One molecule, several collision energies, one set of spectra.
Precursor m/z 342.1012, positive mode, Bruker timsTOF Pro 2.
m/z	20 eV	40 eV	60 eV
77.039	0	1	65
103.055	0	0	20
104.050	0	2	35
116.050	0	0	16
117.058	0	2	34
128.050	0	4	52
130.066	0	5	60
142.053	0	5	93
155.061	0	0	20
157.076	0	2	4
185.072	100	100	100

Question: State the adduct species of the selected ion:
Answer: [M+H]+
Question: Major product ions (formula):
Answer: 185.072 C11H9N2O+, 155.061 C10H7N2+, 142.053 C9H6N2+, 128.050 C9H6N+, 116.050 C8H6N+, 104.050 C7H6N+, 77.039 C6H5+
Question: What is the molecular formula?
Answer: C18H16ClN3O2
Question: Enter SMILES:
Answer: COc1ccc(Cl)c(NC(=O)c2nn(-c3ccccc3)cc2C)c1
